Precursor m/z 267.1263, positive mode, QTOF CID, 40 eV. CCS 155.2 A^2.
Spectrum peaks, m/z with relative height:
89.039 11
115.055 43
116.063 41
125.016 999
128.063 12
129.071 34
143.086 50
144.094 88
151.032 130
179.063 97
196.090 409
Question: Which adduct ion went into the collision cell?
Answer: [M+H]+
Question: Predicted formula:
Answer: C14H19ClN2O
Question: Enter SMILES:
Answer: CC(N)C(=O)N1CCCC1Cc1ccccc1Cl
